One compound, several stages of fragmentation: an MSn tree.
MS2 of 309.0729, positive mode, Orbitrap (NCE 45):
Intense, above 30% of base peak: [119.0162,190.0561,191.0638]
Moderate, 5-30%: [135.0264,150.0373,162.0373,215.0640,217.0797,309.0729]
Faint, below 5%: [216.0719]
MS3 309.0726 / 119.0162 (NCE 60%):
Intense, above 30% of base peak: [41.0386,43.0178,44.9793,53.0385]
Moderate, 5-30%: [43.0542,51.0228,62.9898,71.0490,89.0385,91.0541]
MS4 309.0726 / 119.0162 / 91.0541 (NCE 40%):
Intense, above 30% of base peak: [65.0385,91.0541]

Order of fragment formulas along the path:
C14H17N2O2S2+, minus C10H10N2S gives C4H7O2S+
Q: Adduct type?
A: [M+H]+
Q: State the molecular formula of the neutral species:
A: C14H16N2O2S2
Q: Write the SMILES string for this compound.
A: CN(c1nc(-c2ccccc2)cs1)C1CCS(=O)(=O)C1
